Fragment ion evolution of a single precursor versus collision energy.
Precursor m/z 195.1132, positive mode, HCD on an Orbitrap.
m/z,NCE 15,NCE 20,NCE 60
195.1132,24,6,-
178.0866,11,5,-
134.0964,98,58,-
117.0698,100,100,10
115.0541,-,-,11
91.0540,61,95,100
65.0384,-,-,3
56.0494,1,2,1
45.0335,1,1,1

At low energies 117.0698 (C9H9+) dominates the spectrum; 91.0540 (C7H7+) does so at high energies.
Which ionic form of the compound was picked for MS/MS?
[M+H]+
Formula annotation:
C10H14N2O2
What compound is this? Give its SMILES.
NC(=O)OCC(N)Cc1ccccc1
Record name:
Solriamfetol
